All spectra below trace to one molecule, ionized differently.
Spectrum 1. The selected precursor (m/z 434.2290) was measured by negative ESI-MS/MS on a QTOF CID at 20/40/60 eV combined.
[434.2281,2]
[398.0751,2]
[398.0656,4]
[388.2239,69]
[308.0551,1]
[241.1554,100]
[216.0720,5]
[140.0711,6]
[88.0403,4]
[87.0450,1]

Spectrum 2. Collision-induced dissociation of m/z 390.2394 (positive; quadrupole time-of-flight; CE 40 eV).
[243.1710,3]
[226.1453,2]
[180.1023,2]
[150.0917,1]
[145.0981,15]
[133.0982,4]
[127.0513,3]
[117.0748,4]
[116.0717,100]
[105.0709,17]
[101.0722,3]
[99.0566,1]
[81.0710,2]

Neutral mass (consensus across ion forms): 389.2308 from 434.2290 as [M+HCOO]-; 389.2321 from 390.2394 as [M+H]+
formula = C21H31N3O4
fragments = from the [M+H]+ precursor, 145.0981 C6H13N2O2+, 116.0717 C5H10NO2+, 105.0709 C8H9+
smiles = COCC(=O)N1CCN(C(=O)NCc2ccccc2C)CCC12CCOCC2
